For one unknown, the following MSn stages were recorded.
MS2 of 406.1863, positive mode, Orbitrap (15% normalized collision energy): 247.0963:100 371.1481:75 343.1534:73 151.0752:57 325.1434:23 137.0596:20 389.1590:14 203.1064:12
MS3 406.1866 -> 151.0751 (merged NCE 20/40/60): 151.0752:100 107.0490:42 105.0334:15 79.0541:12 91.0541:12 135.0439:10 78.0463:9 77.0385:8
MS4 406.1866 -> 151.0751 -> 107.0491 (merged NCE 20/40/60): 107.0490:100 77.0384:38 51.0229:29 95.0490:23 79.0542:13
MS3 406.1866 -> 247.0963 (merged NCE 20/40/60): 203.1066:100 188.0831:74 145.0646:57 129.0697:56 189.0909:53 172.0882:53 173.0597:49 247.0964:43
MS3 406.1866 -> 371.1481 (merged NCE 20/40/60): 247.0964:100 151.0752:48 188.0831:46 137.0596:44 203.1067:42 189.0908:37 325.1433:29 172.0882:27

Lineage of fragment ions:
C21H28NO7+ -(C12H17NO5)-> C9H11O2+ -(C2H4O)-> C7H7O+
C21H28NO7+ -(C7H13NO3)-> C14H15O4+
C21H28NO7+ -(H5NO)-> C21H23O6+
adduct	[M+NH4]+
formula	C21H24O7
np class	Shikimates and Phenylpropanoids / Lignans
smiles	COc1cc(CC2(O)C(=O)OCC2Cc2ccc(OC)c(OC)c2)ccc1O
name	Trachelogenin
